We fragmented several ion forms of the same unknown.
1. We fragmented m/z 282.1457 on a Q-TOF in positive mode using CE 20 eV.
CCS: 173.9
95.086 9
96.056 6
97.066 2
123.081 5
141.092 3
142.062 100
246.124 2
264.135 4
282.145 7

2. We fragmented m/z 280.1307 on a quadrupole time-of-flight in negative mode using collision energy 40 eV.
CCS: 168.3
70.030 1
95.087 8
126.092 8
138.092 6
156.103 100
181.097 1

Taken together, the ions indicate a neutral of 281.1384 from 282.1457 as [M+H]+; 281.1380 from 280.1307 as [M-H]-.
Predicted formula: C13H19N3O4. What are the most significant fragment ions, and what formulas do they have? from the [M+H]+ precursor, 264.135 C13H18N3O3+, 142.062 C5H8N3O2+, 123.081 C8H11O+, 96.056 C4H6N3+, 95.086 C7H11+. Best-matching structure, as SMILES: O=C(O)Cn1ccc(NC(=O)CCC2CCOCC2)n1.
